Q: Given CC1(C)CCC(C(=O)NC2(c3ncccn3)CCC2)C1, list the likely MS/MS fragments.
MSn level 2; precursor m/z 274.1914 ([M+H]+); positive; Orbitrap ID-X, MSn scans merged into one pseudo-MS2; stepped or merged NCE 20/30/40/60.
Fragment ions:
53.039	22
55.054	37
80.049	29
91.042	28
107.060	78
118.053	97
133.076	100
150.103	30
